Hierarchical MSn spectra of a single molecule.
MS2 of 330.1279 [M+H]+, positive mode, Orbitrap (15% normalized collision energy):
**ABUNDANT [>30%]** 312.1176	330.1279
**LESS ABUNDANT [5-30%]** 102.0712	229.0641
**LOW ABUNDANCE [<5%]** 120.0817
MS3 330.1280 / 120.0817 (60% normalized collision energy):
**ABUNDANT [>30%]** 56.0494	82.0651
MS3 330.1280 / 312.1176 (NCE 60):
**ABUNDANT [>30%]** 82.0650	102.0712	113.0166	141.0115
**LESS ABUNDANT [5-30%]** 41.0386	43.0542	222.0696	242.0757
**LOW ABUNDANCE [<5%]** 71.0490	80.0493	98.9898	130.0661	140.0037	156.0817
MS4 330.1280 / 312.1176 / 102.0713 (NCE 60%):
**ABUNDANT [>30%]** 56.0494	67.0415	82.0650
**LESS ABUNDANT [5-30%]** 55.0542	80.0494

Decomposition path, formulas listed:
C14H21FN3O3S+, minus C9H10N2O2S gives C5H11FNO+
C14H21FN3O3S+, minus H2O gives C14H19FN3O2S+, minus C9H10N2O2S gives C5H9FN+
Which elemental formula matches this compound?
C14H20FN3O3S
Structure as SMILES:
CC(C)C(=O)Nc1nc(CC(=O)N2CC(F)CC2CO)cs1
